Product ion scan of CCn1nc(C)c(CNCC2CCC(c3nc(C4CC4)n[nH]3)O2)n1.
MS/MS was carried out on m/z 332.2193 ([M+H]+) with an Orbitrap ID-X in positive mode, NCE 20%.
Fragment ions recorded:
++, 5 to 30%: 233.1510, 192.1131 [C10H14N3O+]. +++, over 30%: 332.2193 [C16H26N7O+], 124.0866 [C6H10N3+].
